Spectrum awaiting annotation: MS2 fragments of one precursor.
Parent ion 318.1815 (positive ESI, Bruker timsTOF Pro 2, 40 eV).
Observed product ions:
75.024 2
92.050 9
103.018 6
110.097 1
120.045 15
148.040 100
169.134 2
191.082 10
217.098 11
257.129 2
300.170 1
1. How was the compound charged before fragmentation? [M+H]+
2. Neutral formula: C17H23N3O3
3. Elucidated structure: NC(=O)c1cccc(C(=O)N2CCN(C3CCCC3O)CC2)c1
